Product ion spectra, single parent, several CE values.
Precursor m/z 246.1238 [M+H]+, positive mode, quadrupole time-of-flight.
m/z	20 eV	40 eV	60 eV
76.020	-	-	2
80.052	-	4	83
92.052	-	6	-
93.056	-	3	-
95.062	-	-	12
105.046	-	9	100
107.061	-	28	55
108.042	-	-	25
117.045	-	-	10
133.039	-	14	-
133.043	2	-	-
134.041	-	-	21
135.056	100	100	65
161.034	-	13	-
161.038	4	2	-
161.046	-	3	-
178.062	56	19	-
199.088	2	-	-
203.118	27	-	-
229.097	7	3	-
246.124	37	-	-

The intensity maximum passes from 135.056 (C7H7N2O+) at low energy to 105.046 (C6H5N2+) at high energy.
Fragment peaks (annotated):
203.118 C12H15N2O+, 178.062 C8H8N3O2+, 161.034 C8H5N2O2+, 135.056 C7H7N2O+, 133.039 C7H5N2O+, 117.045 C7H5N2+, 107.061 C6H7N2+, 105.046 C6H5N2+
MolecularFormula:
C13H15N3O2
Title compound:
1-cyclopentyl-2-oxo-2,3-dihydro-1H-1,3-benzodiazole-5-carboxamide
What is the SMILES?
NC(=O)c1ccc2c(c1)[nH]c(=O)n2C1CCCC1
